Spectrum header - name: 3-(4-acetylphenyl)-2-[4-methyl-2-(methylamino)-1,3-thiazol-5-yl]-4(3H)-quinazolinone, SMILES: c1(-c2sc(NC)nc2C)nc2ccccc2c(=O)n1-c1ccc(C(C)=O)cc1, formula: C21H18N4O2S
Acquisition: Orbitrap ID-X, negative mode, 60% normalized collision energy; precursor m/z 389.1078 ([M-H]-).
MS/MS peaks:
{55.029, 38} {57.975, 17} {137.004, 23} {145.040, 28}(C8H5N2O-) {214.020, 51} {257.071, 31} {258.079, 17} {272.095, 23} {290.050, 23} {300.089, 100} {301.098, 36} {332.062, 24}
